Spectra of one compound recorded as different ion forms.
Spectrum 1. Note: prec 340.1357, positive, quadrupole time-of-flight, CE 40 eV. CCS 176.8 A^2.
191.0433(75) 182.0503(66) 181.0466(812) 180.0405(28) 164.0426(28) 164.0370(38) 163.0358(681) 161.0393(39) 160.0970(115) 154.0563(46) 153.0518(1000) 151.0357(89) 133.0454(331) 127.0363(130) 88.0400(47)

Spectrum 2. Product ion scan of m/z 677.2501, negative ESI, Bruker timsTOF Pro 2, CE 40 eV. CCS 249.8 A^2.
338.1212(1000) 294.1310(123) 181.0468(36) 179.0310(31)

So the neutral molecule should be 339.1284 from 340.1357 as [M+H]+, 339.1287 from 677.2501 as [2M-H]-.
- MolecularFormula: C17H19F2NO4
- Fragmentation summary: from the [2M-H]- precursor, 338.1212 C17H18F2NO4-, 294.1310 C16H18F2NO2-
- What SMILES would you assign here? C1(C(=O)N(CC(=O)O)C2CCOCC2)CC1c1ccc(F)c(F)c1
